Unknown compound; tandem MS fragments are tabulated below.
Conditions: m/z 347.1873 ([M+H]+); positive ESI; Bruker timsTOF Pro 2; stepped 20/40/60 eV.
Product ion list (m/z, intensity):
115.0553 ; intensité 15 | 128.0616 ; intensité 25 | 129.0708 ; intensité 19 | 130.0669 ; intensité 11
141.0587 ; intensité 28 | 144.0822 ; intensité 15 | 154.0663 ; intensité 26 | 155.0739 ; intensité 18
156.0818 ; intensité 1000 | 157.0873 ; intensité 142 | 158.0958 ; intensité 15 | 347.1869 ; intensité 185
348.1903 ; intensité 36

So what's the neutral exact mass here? 346.1794. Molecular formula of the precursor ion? C21H23N4O+. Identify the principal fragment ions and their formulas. 156.0818 C11H10N+. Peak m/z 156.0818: C11H10N+. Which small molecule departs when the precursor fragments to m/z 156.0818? C10H13N3O. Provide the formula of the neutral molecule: C21H22N4O. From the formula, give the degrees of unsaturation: 13. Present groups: amide, secondary amine, benzene ring, pyridine, pyrrolidine. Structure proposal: C1CN(C(=O)c2cccnc2)CC1NCc1ccc2nc(C)ccc2c1.
